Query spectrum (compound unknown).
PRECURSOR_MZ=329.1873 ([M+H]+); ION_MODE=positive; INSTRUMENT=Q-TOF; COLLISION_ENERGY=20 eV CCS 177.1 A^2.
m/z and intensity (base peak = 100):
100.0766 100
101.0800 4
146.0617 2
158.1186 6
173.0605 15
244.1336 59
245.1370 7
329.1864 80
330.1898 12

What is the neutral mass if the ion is [M+H]+? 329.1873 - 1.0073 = 328.1800 Da.
Only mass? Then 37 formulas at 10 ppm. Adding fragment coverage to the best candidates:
C12H24N8OS +2.0 ppm, 89%
C19H24N2O3 +4.1 ppm, 89%
C9H22F2N8O3 +5.3 ppm, 89%
Tied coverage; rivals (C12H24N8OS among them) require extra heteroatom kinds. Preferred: C19H24N2O3, +4.1 ppm, RDBE 9.
Peak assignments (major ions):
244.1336 C15H18NO2+, loss of C4H7NO
173.0605 C11H9O2+, loss of C8H16N2O
100.0766 C5H10NO+, loss of C14H15NO2; methylene-morpholinium
Give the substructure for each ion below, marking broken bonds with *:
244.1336 *CC1CN(C(=O)c2coc3ccc(CC)cc23)C1
173.0605 *C(=O)c1coc2ccc(CC)cc12
100.0766 *CN1CCOCC1
Candidate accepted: CCc1ccc2occ(C(=O)N3CC(CN4CCOCC4)C3)c2c1, C19H24N2O3.
Other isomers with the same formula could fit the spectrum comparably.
